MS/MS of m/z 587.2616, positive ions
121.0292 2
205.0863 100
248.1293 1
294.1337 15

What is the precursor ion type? [2M+H]+
Chemical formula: C15H19NO5
Determine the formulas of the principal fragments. 294.1337 C15H20NO5+; 205.0863 C12H13O3+
From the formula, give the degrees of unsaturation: 7
Structure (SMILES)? CC(NC(=O)c1cccc(OCC2CCCO2)c1)C(=O)O
Instrument: Bruker timsTOF Pro 2
CE: 40 eV
Collision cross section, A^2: 235.1
